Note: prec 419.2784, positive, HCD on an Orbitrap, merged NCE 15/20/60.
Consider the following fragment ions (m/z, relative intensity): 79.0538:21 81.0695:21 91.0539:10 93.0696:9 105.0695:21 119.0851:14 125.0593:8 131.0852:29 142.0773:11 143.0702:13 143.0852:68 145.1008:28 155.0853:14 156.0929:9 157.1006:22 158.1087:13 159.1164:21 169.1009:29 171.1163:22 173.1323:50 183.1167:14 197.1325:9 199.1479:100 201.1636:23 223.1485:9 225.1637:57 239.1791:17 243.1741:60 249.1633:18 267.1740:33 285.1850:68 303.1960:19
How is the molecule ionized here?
[M+H-H2O]+
MolecularFormula:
C25H40O6
In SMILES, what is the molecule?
CCC(C)(C)C(=O)OC1CC(C)C=C2C=CC(C)C(CCC(O)CC(O)CC(=O)O)C21
Best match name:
Simvastatin acid
